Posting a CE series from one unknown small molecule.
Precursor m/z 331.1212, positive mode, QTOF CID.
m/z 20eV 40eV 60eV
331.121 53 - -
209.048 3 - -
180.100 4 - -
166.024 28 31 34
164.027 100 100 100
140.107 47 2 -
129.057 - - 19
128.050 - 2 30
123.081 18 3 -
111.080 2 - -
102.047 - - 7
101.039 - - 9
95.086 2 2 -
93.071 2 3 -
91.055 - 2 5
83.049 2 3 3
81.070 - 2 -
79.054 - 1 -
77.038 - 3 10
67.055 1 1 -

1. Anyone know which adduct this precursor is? [M+H]+
2. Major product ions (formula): 164.027 C9H7ClN+, 140.107 C8H14NO+, 129.057 C9H7N+, 128.050 C9H6N+, 123.081 C8H11O+
3. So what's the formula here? C18H19ClN2O2
4. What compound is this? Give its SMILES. C#CC(NC(=O)Cc1c[nH]c2cccc(Cl)c12)C1CCOCC1
